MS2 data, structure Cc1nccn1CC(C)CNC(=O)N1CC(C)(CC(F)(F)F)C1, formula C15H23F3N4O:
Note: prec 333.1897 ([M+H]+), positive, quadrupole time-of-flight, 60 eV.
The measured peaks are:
73.0460, 0.37; 77.0208, 0.27; 77.0396, 0.17; 83.0614, 0.19; 95.0297, 0.06; 97.0454, 1.00; 117.0517, 0.59; 118.0496, 0.06; 123.0423, 0.07; 137.0213, 0.07
137.0580, 0.07; 180.0636, 0.12
Ion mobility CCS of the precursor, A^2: 176.3
